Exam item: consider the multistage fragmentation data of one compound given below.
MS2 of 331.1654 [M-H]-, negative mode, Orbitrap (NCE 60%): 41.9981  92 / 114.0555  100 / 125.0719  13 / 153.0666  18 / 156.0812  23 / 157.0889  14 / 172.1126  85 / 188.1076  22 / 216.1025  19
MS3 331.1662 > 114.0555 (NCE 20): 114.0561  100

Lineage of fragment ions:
C18H23N2O4- -(C13H15NO2)-> C5H8NO2-
{"formula": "C18H24N2O4", "smiles": "CC(C)(C)c1ccc(C(=O)NCC(=O)NC(C(=O)O)C2CC2)cc1"}
